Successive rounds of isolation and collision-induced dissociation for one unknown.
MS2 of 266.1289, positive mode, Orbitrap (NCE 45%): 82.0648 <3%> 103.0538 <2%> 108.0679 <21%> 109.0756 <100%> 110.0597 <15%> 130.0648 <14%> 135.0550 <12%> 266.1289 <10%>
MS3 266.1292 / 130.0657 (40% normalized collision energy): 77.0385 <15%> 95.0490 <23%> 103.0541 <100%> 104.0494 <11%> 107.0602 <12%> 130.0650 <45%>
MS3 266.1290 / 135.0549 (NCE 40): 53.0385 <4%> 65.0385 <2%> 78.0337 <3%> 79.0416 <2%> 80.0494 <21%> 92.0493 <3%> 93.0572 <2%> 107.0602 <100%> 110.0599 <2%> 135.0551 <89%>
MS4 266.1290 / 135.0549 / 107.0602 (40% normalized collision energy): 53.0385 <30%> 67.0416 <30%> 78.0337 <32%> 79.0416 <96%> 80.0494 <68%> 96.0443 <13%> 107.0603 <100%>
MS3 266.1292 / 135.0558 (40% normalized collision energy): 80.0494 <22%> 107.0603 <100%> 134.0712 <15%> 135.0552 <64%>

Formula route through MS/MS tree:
C16H16N3O+, minus C7H8N2O gives C9H8N+
C16H16N3O+, minus C9H9N gives C7H7N2O+, minus CO gives C6H7N2+
Question: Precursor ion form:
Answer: [M+H]+
Question: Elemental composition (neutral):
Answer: C16H15N3O
Question: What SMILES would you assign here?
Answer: Cc1ccncc1NC(=O)C(C)c1cccc(C#N)c1
